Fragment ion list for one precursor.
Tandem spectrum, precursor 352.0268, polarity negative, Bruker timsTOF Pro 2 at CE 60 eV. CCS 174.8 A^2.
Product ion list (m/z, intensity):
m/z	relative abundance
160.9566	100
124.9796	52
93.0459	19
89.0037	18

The [M-H]- assignment implies a neutral mass of 352.0268 + 1.0073 = 353.0341 Da.
Formula: C15H13Cl2N3O3, +1.9 ppm, RDBE 10 (one of 127 candidates at 10 ppm).
With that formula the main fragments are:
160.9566 C6H3Cl2O-, loss of C9H9N3O2
124.9796 C6H2ClO-, loss of C9H10ClN3O2
93.0459 C5H5N2-, loss of C10H7Cl2NO3
89.0037 C6HO-, loss of C9H11Cl2N3O2
Substructure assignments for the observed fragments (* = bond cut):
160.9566 *c1c(O)cc(Cl)cc1Cl
93.0459 *Nc1ccncc1
Result: 3-[(2,4-dichloro-6-hydroxyphenyl)formamido]-N-(pyridin-4-yl)propanamide | C15H13Cl2N3O3 | O=C(CCNC(=O)c1c(O)cc(Cl)cc1Cl)Nc1ccncc1
